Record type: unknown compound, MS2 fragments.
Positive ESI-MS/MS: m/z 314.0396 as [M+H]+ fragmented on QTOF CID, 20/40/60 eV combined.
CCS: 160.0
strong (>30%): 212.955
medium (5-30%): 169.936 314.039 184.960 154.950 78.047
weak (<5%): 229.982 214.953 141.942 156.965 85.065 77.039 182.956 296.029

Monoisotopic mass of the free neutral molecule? 313.0314
Report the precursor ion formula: C13H17BrNO3+
Which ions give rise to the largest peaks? 212.955 C8H6BrO2+; 184.960 C7H6BrO+; 169.936 C6H3BrO+
Which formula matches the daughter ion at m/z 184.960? C7H6BrO+
Loss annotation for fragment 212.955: C5H11NO
Which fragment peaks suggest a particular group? 77.039 = phenyl
Formula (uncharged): C13H16BrNO3
Number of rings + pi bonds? 6
Functional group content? amide; methoxy; benzene ring; aryl bromide
What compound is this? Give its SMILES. COc1ccc(Br)c(C(=O)NCC2CCCO2)c1
